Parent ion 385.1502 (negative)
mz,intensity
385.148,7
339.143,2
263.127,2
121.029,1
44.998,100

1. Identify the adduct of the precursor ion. [M+HCOO]-
2. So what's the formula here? C17H24O7
3. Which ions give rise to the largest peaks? 44.998 CHO2-
4. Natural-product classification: Terpenoids; Sesquiterpenoids
5. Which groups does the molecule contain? ester, alcohol, epoxide
6. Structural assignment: CC(=O)OC1C(O)C2OC3C=C(C)C(O)CC3(CO)C1(C)C21CO1
7. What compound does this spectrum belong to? HNK31T59RQ
8. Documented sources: Gibberella tricincta, Fusarium sporotrichioides
9. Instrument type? Orbitrap ID-X
10. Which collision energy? 15% (normalized)
